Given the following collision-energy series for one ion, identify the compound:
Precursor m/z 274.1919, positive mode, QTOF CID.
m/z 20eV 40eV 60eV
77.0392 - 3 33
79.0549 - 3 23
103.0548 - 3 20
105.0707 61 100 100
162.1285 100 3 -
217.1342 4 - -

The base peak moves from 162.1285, C11H16N+, at the lowest energy to 105.0707, C8H9+, at the highest.
Ion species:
[M+H]+
Product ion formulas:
162.1285 C11H16N+, 105.0707 C8H9+, 103.0548 C8H7+, 79.0549 C6H7+, 77.0392 C6H5+
Molecular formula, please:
C16H23N3O
Compound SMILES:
CCN(Cc1nnc(C(C)C)o1)Cc1ccccc1C
